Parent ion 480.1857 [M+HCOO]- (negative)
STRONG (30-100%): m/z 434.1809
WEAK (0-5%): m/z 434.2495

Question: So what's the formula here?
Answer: C21H24F3N5O2
Question: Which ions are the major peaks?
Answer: 434.1809 C21H23F3N5O2-
Question: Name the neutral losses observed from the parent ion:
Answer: CH2O2 (formic acid from the adduct) to 434.1809
Question: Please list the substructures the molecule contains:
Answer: amide; urea; benzene ring; imidazole; trifluoromethyl
Question: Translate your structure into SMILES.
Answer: Cn1c(CNC(=O)C2CCC2)nc2c1CN(C(=O)Nc1ccc(C(F)(F)F)cc1)CC2
Question: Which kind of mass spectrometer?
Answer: Orbitrap ID-X
Question: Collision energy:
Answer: 15% (normalized)
